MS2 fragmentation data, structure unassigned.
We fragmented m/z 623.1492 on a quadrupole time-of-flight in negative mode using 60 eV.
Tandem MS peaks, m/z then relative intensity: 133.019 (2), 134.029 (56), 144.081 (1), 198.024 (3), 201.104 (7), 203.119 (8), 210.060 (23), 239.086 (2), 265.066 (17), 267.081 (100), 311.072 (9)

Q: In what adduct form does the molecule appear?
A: [2M-H]-
Q: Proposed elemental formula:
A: C13H16N2O5S
Q: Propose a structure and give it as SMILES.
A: O=C(O)CNC(=O)c1cccc(S(=O)(=O)NCC2CC2)c1
